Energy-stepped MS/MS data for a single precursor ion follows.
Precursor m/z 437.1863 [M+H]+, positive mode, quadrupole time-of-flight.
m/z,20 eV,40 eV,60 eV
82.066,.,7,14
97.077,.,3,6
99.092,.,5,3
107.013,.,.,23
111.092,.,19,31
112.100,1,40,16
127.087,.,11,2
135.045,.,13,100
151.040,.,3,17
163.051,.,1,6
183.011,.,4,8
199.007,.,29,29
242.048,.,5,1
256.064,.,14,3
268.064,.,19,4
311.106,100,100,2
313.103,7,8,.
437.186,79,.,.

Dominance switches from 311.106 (C14H19N2O4S+) to 135.045 (C8H7O2+) across the collision energy range.
- Give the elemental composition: C20H28N4O5S
- Translate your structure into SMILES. CC(C)(C)c1nc(CN2CCCN(S(=O)(=O)c3ccc4c(c3)OCCO4)CC2)no1
